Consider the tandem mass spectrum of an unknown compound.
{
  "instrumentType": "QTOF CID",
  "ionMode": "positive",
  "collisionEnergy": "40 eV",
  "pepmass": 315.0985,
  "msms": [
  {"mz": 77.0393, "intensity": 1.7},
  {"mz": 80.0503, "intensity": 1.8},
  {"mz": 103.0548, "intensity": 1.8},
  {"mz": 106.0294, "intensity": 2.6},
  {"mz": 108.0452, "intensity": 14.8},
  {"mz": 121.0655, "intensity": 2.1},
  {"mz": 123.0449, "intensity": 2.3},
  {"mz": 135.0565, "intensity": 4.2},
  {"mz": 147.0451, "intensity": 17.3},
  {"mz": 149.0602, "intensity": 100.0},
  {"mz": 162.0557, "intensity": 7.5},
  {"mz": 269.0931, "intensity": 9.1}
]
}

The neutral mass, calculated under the [M+H]+ assumption, is 315.0985 - 1.0073 = 314.0912 Da.
Candidates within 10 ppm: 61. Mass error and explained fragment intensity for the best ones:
C9H14N8O3S +0.8 ppm, 100%
C16H14N2O5 +3.0 ppm, 100%
C14H11FN6O2 -4.9 ppm, 100%
C11H15ClN6O3 +5.8 ppm, 100%
Parsimony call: C16H14N2O5 (+3.0 ppm, RDBE 11) beats C9H14N8O3S, which covers the fragments equally but needs more heteroatom kinds.
Can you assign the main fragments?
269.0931 C15H13N2O3+, loss of formic acid (or H2O + CO) (CH2O2)
162.0557 C9H8NO2+, loss of C7H7NO3
149.0602 C9H9O2+, loss of C7H6N2O3
147.0451 C9H7O2+, loss of C7H8N2O3
108.0452 C6H6NO+, loss of C10H9NO4
Explained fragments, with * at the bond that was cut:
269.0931 *c1ccc(C(=O)NCc2ccc3c(c2)OCCO3)cn1
162.0557 *NCc1ccc2c(c1)OCCO2
149.0602 *Cc1ccc2c(c1)OCCO2
147.0451 *Cc1ccc2c(c1)OCCO2
With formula C16H14N2O5, the structure that explains the spectrum is c12ccc(CNC(=O)c3ccc(C(=O)O)nc3)cc1OCCO2.
